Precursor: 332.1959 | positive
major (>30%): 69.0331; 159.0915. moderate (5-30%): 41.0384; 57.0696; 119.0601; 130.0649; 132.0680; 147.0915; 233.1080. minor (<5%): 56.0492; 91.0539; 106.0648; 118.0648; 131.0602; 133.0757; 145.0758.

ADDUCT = [M+H]+
FORMULA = C18H25N3O3
FRAGMENTS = 159.0915 C10H11N2+; 147.0915 C9H11N2+; 132.0680 C8H8N2+; 130.0649 C9H8N+; 69.0331 C4H5O+
SMILES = CC(C)(C)OC(=O)N1CC(Nc2ccccc2NC(=O)C2CC2)C1
INSTRUMENT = Orbitrap ID-X
COLLISION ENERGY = 60% (normalized)
